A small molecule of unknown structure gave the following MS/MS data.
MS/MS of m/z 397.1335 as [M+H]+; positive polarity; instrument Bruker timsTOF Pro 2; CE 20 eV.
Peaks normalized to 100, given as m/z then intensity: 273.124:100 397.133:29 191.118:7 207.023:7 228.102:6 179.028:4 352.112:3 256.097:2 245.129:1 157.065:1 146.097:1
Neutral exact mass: 396.1256. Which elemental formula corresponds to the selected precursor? C20H21N4O3S+. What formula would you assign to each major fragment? 228.102 C14H14NO2+; 191.118 C11H15N2O+; 179.028 C8H7N2OS+. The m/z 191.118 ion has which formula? C11H15N2O+. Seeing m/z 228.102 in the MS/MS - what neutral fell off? C6H7N3OS. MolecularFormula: C20H20N4O3S. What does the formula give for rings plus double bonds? 13. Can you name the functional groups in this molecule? amide; benzene ring; pyrrolidine; thiophene. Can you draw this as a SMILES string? NC(=O)C1(c2ccccc2)CCN(C(=O)CCc2nc(-c3cccs3)no2)C1.
